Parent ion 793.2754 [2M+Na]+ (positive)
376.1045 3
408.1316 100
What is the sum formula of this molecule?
C23H19N3O3
Ring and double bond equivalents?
16
Instrument:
Bruker timsTOF Pro 2
Which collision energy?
stepped 20/40/60 eV
Collision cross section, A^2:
263.8
